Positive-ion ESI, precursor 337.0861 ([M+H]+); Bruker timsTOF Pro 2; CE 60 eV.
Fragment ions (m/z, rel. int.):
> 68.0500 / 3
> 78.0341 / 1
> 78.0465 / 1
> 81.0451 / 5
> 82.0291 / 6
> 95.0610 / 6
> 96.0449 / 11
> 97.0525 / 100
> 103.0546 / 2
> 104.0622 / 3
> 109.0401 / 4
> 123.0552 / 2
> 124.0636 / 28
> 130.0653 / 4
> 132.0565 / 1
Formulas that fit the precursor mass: C16H18ClN2O2P (-1.8 ppm), C15H16N2O5S (+2.5 ppm), C12H18Cl2N4O3 (+9.6 ppm); 103 CHNOPSFCl formulas within 10 ppm
Q: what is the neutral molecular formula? C15H16N2O5S
Major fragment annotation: 124.0636 C6H8N2O+, 109.0401 C5H5N2O+, 96.0449 C5H6NO+, 95.0610 C5H7N2+, 81.0451 C4H5N2+
Rings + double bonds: 9
Proposed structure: Cc1cc(C)c(S(=O)(=O)Nc2ccc(=O)n(C)c2)cc1C(=O)O
Name: 2,4-dimethyl-5-[(1-methyl-6-oxo-1,6-dihydropyridin-3-yl)sulfamoyl]benzoic acid
